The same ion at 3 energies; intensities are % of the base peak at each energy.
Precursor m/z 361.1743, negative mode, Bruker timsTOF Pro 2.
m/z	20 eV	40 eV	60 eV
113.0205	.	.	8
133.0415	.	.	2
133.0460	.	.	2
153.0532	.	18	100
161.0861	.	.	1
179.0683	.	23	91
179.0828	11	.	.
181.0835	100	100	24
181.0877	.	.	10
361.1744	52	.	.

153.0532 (C9H7F2-) becomes the base peak at high energy, while 181.0835 (C11H11F2-) holds that role at low energy.
Ionized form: [M-H]-
Assign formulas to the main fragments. 181.0835 C11H11F2-, 179.0828 C9H11N2O2-, 179.0683 C11H9F2-, 153.0532 C9H7F2-
Elemental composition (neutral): C20H24F2N2O2
What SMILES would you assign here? O=C1CCC(NC(=O)C2(c3cc(F)cc(F)c3)CCCC2)C2(CCC2)N1
